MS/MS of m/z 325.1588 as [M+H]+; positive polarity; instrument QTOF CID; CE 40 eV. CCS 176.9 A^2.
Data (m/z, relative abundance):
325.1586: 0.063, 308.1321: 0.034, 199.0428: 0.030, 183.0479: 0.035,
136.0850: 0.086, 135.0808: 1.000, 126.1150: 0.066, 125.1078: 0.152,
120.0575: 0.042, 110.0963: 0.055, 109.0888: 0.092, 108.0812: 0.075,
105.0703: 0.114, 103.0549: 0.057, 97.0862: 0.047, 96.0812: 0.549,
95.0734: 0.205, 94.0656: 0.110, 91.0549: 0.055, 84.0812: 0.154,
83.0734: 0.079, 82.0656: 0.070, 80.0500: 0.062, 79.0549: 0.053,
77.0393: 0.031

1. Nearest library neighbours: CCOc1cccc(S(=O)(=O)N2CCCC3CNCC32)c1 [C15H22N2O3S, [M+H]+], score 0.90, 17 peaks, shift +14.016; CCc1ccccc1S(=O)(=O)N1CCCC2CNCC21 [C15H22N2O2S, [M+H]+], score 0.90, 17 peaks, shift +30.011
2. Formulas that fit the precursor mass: C16H24N2O3S (+2.3 ppm), C13H23ClF2N4O (-4.1 ppm), C17H25O4P (+7.6 ppm); 39 CHNOPSFCl formulas within 10 ppm
3. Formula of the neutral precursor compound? C16H24N2O3S
4. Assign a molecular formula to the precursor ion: C16H25N2O3S+
5. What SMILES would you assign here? COc1c(C)cc(C)cc1S(=O)(=O)N1CCCC2CNCC21
